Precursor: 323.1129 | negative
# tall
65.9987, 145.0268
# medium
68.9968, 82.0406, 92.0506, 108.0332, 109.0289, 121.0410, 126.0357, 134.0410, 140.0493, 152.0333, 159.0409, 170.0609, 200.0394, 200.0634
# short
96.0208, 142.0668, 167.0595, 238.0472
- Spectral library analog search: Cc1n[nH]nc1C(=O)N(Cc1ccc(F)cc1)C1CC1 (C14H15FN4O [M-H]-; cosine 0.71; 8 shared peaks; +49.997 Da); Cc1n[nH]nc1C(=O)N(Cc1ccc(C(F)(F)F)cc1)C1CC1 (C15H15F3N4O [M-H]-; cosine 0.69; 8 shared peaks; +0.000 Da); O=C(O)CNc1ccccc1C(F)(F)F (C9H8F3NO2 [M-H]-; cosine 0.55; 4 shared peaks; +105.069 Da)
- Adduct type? [M-H]-
- Molecular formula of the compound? C15H15F3N4O
- Identify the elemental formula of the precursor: C15H14F3N4O-
- Connectivity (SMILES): C1(N(Cc2ccccc2C(F)(F)F)C(=O)c2n[nH]nc2C)CC1
- Instrument: Bruker timsTOF Pro 2
- Energy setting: 60 eV
- CCS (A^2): 173.0
